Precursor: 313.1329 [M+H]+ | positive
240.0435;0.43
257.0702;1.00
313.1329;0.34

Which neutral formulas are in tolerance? C13H20N4O3S (0.0 ppm), C12H22ClFN2O4 (+1.3 ppm), C21H16N2O (-2.0 ppm), C10H18F2N4O5 (+3.5 ppm), C10H21FN4O4S (-3.6 ppm); 19 CHNOPSFCl formulas within 5 ppm
What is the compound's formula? C13H20N4O3S
Formula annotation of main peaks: 257.0702 C9H13N4O3S+; 240.0435 C9H10N3O3S+
Which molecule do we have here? N-(BUTAN-2-YL)-2,5-DIMETHYL-4-(5-METHYL-1,3,4-OXADIAZOL-2-YL)-1H-PYRROLE-3-SULFONAMIDE
What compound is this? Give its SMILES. CCC(C)NS(=O)(=O)c1c(C)[nH]c(C)c1-c1nnc(C)o1
Instrument: Orbitrap ID-X
Energy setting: NCE 20
